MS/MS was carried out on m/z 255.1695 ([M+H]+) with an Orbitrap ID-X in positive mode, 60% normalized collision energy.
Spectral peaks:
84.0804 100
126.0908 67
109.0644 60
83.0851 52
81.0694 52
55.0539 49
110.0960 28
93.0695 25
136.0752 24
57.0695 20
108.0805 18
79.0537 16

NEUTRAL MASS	254.1630
PRECURSOR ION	C13H23N2O3+
FRAGMENTS	126.0908 C7H12NO+, 109.0644 C7H9O+, 84.0804 C5H10N+, 83.0851 C6H11+, 81.0694 C6H9+
DIAGNOSTIC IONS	84.0804 = tetrahydropyridinium (piperidine type), 57.0695 = butyl cation
FORMULA	C13H22N2O3
RDBE	4
GROUPS	lactam; carbamate; piperidine
NAME	tert-Butyl 2-oxo-1,8-diazaspiro[4.5]decane-8-carboxylate
SMILES	CC(C)(C)OC(=O)N1CCC2(CCC(=O)N2)CC1
